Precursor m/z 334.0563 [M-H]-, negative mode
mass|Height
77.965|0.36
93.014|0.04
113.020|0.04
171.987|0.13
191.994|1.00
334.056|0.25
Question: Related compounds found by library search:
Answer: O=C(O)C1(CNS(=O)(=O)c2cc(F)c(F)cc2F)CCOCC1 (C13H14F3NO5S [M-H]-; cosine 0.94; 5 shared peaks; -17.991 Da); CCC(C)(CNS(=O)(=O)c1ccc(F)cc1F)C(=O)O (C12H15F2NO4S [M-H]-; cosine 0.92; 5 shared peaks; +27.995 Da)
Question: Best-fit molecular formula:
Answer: C13H15F2NO5S
Question: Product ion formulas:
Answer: 171.987 C6H3FNO2S-, 113.020 C6H3F2-, 93.014 C6H2F-, 77.965 NO2S-
Question: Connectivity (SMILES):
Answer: O=C(O)C1(CNS(=O)(=O)c2c(F)cccc2F)CCOCC1
Question: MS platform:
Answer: Bruker timsTOF Pro 2
Question: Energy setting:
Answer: stepped 20/40/60 eV
Question: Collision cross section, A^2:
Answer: 167.9
